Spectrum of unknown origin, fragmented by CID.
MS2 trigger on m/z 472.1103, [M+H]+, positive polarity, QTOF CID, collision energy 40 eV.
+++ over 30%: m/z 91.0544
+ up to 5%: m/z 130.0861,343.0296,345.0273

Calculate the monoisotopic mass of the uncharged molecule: 471.1020. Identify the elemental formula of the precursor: C23H23ClN3O4S+. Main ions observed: 343.0296 C17H12ClN2O2S+; 91.0544 C7H7+. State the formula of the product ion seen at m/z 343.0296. C17H12ClN2O2S+. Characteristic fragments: 91.0544 = benzyl/tropylium. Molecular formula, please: C23H22ClN3O4S. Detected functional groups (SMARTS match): carboxylic acid; amide; thioether; benzene ring; piperidine; pyrimidine; aryl chloride. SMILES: O=C(O)C1CCN(C(=O)CSc2nc3cc(Cl)ccc3c(=O)n2Cc2ccccc2)CC1.
